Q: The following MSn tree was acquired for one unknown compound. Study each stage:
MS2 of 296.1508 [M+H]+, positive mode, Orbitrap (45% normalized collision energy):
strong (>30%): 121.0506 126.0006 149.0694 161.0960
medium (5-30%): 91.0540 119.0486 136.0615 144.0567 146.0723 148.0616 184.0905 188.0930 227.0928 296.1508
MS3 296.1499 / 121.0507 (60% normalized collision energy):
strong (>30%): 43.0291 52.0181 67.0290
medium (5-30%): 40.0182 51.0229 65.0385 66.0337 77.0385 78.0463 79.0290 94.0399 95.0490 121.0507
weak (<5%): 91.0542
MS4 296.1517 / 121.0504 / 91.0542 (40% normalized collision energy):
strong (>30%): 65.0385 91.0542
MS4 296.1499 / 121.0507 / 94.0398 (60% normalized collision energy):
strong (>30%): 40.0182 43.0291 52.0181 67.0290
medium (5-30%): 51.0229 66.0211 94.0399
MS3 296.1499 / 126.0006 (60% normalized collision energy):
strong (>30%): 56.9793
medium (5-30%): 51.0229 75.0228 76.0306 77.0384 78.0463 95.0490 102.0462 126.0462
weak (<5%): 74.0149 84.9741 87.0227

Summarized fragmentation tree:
C16H18N5O+, minus C11H13NO gives C5H5N4+, minus CHN gives C4H4N3+
{"formula": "C16H17N5O", "smiles": "COc1ccc(C2CCCN2c2ccc3nncn3n2)cc1"}
